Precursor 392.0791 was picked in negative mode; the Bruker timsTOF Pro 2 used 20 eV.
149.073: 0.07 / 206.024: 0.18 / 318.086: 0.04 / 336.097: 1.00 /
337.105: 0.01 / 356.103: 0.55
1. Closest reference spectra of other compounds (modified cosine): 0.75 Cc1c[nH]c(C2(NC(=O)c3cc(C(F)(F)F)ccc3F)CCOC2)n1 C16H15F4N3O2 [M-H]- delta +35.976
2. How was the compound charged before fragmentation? [M+Cl]-
3. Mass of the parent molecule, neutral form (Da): 357.1100
4. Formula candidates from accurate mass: C16H15F4N3O2 (-1.0 ppm), C13H22ClF2N3O2S (+2.1 ppm), C15H29Cl2NS2 (-6.0 ppm), C11H24N3O6PS (-7.4 ppm); 89 CHNOPSFCl formulas within 10 ppm
5. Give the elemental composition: C16H15F4N3O2
6. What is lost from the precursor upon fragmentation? ClH (hydrogen chloride) to 356.103
7. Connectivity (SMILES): Cc1c[nH]c(C2(NC(=O)c3cccc(C(F)(F)F)c3F)CCOC2)n1
